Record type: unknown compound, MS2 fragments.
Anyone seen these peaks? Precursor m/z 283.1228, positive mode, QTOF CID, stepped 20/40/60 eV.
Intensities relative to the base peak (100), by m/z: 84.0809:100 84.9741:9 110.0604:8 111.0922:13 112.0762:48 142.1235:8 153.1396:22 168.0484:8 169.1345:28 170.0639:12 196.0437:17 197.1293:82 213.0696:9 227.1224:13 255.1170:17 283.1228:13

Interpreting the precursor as [M+H]+ gives M = 283.1228 - 1.0073, i.e. 282.1155 Da.
With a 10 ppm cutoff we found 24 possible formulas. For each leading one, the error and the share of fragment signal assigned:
C12H18N4O2S +1.7 ppm, 98%
C10H20FN2O4P +3.7 ppm, 88%
C10H23N2O3PS -4.2 ppm, 82%
Going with C12H18N4O2S here - most fragments fit it, +1.7 ppm off, RDBE 6.
Assigned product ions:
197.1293 C10H17N2O2+, loss of C2H2N2S
169.1345 C9H17N2O+, loss of C3H2N2OS
153.1396 C9H17N2+, loss of C3H2N2O2S
142.1235 C8H16NO+, loss of C4H3N3OS
112.0762 C6H10NO+, loss of C6H9N3OS
111.0922 C6H11N2+, loss of C6H8N2O2S
110.0604 C6H8NO+, loss of C6H11N3OS
84.0809 C5H10N+, loss of C7H9N3O2S; tetrahydropyridinium (piperidine type)
Give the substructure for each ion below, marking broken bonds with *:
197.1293 *C(=O)N1CCCC(C(=O)NCCC)C1
169.1345 *N1CCCC(C(=O)NCCC)C1
84.0809 *C1CCCN(*)C1
Structure: CCCNC(=O)C1CCCN(C(=O)c2cnns2)C1 (C12H18N4O2S).
